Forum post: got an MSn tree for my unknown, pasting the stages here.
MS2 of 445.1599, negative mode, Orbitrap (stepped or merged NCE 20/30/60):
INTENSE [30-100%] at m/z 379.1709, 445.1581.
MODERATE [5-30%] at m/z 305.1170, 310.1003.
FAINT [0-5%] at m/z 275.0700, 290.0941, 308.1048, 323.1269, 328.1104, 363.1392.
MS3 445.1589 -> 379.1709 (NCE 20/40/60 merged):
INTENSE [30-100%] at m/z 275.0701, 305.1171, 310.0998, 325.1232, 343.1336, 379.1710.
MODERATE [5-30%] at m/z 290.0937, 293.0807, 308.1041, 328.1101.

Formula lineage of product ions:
C22H28ClF2O5- -(CH3ClO)-> C21H25F2O4-
1. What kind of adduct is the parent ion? [M+Cl]-
2. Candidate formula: C22H28F2O5
3. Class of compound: Hydroxysteroids
4. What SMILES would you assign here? CC1CC2C3CC(F)C4=CC(=O)C=CC4(C)C3(F)C(O)CC2(C)C1(O)C(=O)CO
